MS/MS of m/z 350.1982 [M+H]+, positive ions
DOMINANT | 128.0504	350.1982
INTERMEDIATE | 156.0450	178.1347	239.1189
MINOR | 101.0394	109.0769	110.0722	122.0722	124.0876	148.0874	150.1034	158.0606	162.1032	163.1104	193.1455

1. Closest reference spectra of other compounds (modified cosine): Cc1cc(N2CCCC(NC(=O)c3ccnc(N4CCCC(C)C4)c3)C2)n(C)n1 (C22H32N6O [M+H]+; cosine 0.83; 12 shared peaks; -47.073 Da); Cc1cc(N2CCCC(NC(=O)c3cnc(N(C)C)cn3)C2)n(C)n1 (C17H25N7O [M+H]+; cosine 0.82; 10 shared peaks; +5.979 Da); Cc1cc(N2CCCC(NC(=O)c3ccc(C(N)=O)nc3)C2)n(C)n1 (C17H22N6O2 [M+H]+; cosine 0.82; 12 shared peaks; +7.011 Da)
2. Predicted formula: C20H23N5O
3. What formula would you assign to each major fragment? 239.1189 C15H15N2O+; 178.1347 C10H16N3+; 156.0450 C10H6NO+; 128.0504 C9H6N+; 124.0876 C6H10N3+
4. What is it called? N-[1-(1,3-dimethyl-1H-pyrazol-5-yl)piperidin-3-yl]quinoline-3-carboxamide
5. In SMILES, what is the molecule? Cc1cc(N2CCCC(NC(=O)c3cnc4ccccc4c3)C2)n(C)n1
6. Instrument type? Bruker timsTOF Pro 2
7. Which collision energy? stepped 20/40/60 eV
8. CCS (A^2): 183.7
